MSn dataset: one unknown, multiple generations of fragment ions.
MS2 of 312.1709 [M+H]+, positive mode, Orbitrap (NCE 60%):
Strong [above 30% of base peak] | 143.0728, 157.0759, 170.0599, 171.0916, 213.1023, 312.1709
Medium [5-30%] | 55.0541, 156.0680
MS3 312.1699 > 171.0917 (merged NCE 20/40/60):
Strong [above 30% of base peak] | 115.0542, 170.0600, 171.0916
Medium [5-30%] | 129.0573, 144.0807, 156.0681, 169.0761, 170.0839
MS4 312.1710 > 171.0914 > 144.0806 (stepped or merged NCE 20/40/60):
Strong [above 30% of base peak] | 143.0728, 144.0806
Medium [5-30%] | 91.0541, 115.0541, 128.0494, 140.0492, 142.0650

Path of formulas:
C18H22N3O2+ -(C7H11NO2)-> C11H11N2+ -(CHN)-> C10H10N+
Question: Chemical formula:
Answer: C18H21N3O2
Question: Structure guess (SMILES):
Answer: O=C(C1CN(c2ccnc3ccccc23)CCO1)N1CCCC1
